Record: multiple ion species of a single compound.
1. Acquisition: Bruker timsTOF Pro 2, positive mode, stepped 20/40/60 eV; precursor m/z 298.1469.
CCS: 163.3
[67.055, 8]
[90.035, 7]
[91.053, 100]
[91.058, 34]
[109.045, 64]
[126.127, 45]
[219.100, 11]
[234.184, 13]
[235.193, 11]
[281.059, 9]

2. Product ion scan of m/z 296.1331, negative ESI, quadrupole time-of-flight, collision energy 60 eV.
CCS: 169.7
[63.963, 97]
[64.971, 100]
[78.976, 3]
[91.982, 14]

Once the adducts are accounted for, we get 297.1396 from 298.1469 as [M+H]+; 297.1404 from 296.1331 as [M-H]-.
Formula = C15H23NO3S
Fragments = from the [M+H]+ precursor, 126.127 C8H16N+; 91.053 C7H7+; 67.055 C5H7+
Name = N-{[1-(2-hydroxyethyl)cyclopentyl]methyl}-1-phenylmethanesulfonamide
Smiles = O=S(=O)(Cc1ccccc1)NCC1(CCO)CCCC1
